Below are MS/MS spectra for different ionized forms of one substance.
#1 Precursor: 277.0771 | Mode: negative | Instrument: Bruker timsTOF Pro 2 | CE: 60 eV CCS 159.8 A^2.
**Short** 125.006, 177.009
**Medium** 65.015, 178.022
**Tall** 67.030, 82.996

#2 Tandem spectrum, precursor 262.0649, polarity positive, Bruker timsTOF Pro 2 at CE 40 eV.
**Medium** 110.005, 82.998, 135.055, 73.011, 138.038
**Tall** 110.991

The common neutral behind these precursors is 278.0844 from 277.0771 as [M-H]-; 278.0842 from 262.0649 as [M+H-NH3]+.
- Candidate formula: C12H14N4O2S
- Fragment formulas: from the [M+H-NH3]+ precursor, 138.038 C7H8NS+, 135.055 C7H7N2O+, 110.991 C5H3OS+, 110.005 C5H4NS+
- Proposed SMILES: s1ccc(C(=O)NC(C)(Cn2cccn2)C(N)=O)c1
